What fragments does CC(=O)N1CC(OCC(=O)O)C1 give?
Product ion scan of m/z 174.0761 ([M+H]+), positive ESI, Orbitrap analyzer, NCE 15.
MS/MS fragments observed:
m/z:
174.0761; 132.0653; 116.0703; 56.0492; 57.0332; 72.0440; 104.0703; 115.0387; 74.0597; 60.0441; 98.0597; 156.0653; 87.0437; 44.0493; 146.0810; 128.0703
abundance:
999; 667; 305; 300; 205; 141; 131; 122; 104; 87; 59; 57; 51; 48; 41; 32
ann:
C7H12NO4+; C5H10NO3+; C5H10NO2+; C3H6N+; C3H5O+; C3H6NO+; C4H10NO2+; C5H7O3+; C3H8NO+; C2H6NO+; C5H8NO+; C7H10NO3+; C4H7O2+; C2H6N+; C6H12NO3+; C6H10NO2+
